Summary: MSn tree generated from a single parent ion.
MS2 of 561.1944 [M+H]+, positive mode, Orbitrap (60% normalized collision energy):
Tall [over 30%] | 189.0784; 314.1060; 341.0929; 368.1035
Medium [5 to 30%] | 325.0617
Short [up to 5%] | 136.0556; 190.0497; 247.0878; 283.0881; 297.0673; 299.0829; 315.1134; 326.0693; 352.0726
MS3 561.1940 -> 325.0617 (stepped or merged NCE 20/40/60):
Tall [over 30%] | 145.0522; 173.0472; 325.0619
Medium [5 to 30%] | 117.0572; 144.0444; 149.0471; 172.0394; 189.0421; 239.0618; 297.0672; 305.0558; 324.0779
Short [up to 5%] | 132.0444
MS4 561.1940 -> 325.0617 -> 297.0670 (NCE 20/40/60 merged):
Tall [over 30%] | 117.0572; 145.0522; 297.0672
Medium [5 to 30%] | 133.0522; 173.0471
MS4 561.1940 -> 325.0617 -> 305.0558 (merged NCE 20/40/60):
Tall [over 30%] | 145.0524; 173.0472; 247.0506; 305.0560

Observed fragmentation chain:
C30H27F2N4O5+ -(C13H17FN2O)-> C17H10FN2O4+ -(CO)-> C16H10FN2O3+
C30H27F2N4O5+ -(C13H17FN2O)-> C17H10FN2O4+ -(FH)-> C17H9N2O4+
Q: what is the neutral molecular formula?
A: C30H26F2N4O5
Q: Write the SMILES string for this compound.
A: c1(F)ccc(-n2cc(OCC)c(C(=O)Nc3ccc(Oc4ccnc5cc(OC)c(OC)cc45)c(F)c3)n2)c(C)c1
